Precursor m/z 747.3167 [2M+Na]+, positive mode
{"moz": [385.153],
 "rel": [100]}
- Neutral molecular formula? C22H22N2O3
- Top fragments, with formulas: 385.153 C22H22N2NaO3+
- MS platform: Bruker timsTOF Pro 2
- Collision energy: 40 eV
- Collision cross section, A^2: 264.4
